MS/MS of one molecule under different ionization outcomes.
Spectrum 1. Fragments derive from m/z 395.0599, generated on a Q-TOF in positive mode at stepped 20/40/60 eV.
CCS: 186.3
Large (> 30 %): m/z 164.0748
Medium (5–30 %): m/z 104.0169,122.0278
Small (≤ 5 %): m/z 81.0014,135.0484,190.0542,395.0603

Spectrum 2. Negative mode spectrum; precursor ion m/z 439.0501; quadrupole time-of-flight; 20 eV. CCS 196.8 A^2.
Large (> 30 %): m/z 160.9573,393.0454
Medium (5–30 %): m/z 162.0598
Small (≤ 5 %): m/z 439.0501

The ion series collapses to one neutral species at 394.0526 from 395.0599 as [M+H]+; 394.0519 from 439.0501 as [M+HCOO]-.
Formula: C15H20Cl2N2O4S
Fragments: from the [M+HCOO]- precursor, 393.0454 C15H19Cl2N2O4S-, 162.0598 C6H12NO2S-, 160.9573 C6H3Cl2O-
Smiles: CC1CCN(C(=O)NCCOc2ccc(Cl)c(Cl)c2)CCS1(=O)=O
